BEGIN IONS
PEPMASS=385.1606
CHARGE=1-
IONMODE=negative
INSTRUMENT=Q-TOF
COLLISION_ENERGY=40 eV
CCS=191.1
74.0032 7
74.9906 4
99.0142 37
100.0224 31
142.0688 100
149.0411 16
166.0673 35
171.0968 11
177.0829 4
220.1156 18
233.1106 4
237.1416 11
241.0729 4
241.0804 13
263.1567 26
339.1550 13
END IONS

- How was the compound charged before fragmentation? [M+HCOO]-
- What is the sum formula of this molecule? C17H25FN2O2S
- Annotate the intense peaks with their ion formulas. 263.1567 C15H20FN2O-; 166.0673 C9H9FNO-; 149.0411 C9H6FO-; 142.0688 C7H12NS-; 100.0224 C4H6NS-
- Which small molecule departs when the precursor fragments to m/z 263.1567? C3H6O3S
- Degrees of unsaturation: 6
- Which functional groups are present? amide; tertiary amine; benzene ring; aryl fluoride
- Output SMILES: CC(C)(CNC(=O)CCc1cccc(F)c1)N1CCS(=O)CC1
